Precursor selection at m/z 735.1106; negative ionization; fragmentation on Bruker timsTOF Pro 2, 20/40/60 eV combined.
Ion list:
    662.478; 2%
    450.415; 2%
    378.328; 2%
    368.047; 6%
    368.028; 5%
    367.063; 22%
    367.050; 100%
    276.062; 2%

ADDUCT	[2M-H]-
FORMULA	C17H12N4O4S
NAME	2-oxo-N-(2-phenylpyrimidin-5-yl)-2,3-dihydro-1,3-benzoxazole-6-sulfonamide
SMILES	c1cc2[nH]c(=O)oc2cc1S(=O)(=O)Nc1cnc(-c2ccccc2)nc1
